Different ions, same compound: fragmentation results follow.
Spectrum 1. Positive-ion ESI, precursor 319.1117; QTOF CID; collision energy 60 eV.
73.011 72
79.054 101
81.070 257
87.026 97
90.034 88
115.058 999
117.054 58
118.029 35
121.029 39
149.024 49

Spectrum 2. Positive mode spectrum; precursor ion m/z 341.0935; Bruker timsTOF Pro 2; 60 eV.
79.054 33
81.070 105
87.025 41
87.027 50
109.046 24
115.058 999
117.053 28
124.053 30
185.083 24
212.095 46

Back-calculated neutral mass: 318.1044 from 319.1117 as [M+H]+; 318.1043 from 341.0935 as [M+Na]+.
{"formula": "C16H18N2O3S", "fragments": "from the [M+Na]+ precursor, 212.095 C13H12N2O+, 115.058 C6H11S+, 87.027 C4H7S+, 81.070 C6H9+, 79.054 C6H7+", "smiles": "Cc1nnc(-c2cccc(C(=O)OCC3CCSCC3)c2)o1"}
